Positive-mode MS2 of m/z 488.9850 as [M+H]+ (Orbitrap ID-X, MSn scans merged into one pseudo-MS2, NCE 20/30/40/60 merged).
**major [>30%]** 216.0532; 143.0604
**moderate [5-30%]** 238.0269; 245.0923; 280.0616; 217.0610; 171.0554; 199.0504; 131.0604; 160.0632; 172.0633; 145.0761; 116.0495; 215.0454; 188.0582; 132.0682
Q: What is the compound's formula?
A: C19H15Cl3N2O5S
Q: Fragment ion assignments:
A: 245.0923 C13H13N2O3+, 238.0269 C11H9ClNO3+, 216.0532 C11H8N2O3+
Q: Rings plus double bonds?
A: 12
Q: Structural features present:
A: carboxylic acid, aniline nitrogen, sulfonamide, benzene ring, piperazine, furan, aryl chloride
Q: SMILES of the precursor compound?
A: O=C(O)c1cc2c(Cl)c(N3CCN(S(=O)(=O)c4c(Cl)cccc4Cl)CC3)ccc2o1
Q: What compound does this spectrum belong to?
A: Vonafexor
